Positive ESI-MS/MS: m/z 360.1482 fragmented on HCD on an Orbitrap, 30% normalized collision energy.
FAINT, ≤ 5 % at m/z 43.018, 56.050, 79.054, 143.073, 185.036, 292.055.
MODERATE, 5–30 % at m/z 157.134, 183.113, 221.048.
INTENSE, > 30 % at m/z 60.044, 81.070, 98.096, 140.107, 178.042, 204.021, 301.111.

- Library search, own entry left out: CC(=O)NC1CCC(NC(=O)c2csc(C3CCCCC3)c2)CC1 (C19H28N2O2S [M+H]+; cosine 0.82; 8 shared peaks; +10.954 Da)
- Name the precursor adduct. [M+H]+
- Formulas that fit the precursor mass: C16H25NO6S (+1.9 ppm), C19H22ClN3O2 (+2.4 ppm), C15H15F2N9 (-2.6 ppm), C12H24F2N3O5P (-3.5 ppm); 34 CHNOPSFCl formulas within 5 ppm
- Anyone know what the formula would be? C19H22ClN3O2
- Peak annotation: 301.111 C17H18ClN2O+, 221.048 C11H10ClN2O+, 204.021 C11H7ClNO+, 178.042 C10H9ClN+, 140.107 C8H14NO+, 98.096 C6H12N+, 81.070 C6H9+, 60.044 C2H6NO+
- What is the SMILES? c1c(-c2ccc(Cl)cc2)c[nH]c1C(=O)NC1CCC(NC(C)=O)CC1
